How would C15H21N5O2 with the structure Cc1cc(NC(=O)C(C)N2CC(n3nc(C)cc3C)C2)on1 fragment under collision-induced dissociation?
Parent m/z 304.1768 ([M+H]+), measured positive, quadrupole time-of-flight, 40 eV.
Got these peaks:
+++ [30-100%]: m/z 82.066 [C5H8N+] 135.092 [C8H11N2+] 178.134 [C10H16N3+]
++ [5-30%]: m/z 82.029 [C4H4NO+] 97.077 [C5H9N2+] 109.076 [C6H9N2+] 125.071 [C6H9N2O+]
CCS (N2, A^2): 173.8
